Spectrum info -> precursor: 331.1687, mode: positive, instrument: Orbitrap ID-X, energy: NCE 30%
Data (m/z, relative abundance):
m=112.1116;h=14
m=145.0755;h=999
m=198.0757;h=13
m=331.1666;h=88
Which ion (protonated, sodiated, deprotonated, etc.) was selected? [M+H]+. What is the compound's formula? C15H26N2O4S. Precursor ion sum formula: C15H27N2O4S+. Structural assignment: C1(C(=O)N2CCC(C)(C)S(=O)(=O)CC2)CCCN(C(C)=O)C1.
